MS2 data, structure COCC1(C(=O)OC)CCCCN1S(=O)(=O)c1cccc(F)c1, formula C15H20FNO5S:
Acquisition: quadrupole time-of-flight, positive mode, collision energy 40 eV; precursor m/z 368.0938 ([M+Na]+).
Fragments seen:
- +++ > 30 %: 164.069
- ++ 5–30 %: 118.065, 150.093, 155.094
- + ≤ 5 %: 91.054, 95.029, 162.055, 368.092
Collision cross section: 175.3
